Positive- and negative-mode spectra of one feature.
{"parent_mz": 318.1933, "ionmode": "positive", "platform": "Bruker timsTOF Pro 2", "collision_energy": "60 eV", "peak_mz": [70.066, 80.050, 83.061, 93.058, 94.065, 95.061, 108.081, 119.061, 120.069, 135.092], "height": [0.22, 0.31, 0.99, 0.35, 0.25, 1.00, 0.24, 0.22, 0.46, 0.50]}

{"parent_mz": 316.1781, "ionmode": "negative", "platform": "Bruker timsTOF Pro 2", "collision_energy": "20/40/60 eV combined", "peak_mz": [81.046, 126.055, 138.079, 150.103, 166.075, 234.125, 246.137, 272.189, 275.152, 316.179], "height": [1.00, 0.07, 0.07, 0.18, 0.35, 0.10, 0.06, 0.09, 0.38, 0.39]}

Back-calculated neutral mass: 317.1860 from 318.1933 as [M+H]+, 317.1854 from 316.1781 as [M-H]-.
- Anyone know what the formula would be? C16H23N5O2
- Exercise: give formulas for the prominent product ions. from the [M+H]+ precursor, 135.092 C8H11N2+; 120.069 C7H8N2+; 95.061 C5H7N2+; 93.058 C6H7N+; 83.061 C4H7N2+
- Structure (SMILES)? Cc1cnn(C2CCN(C(=O)Nc3c(C)noc3C(C)C)C2)c1
